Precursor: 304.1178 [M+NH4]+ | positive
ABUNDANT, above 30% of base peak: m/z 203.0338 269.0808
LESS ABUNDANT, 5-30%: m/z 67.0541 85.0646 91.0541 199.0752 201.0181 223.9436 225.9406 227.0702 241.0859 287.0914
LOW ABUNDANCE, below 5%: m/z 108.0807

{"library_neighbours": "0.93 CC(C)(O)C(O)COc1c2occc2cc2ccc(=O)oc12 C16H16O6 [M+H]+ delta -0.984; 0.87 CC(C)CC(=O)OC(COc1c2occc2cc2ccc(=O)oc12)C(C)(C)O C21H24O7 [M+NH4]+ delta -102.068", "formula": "C16H14O5", "fragments": "287.0914 C16H15O5+, 269.0808 C16H13O4+, 241.0859 C15H13O3+, 203.0338 C11H7O4+, 85.0646 C5H9O+", "class": "Furanocoumarins", "np_class": "Shikimates and Phenylpropanoids / Coumarins", "name": "Heraclenin", "smiles": "CC1(C)OC1COc1c2occc2cc2ccc(=O)oc12", "reported_from": "Prangos uloptera, Ammi majus, Stauranthus perforatus and 15 more", "instrument": "Orbitrap ID-X", "collision_energy": "15% (normalized)"}
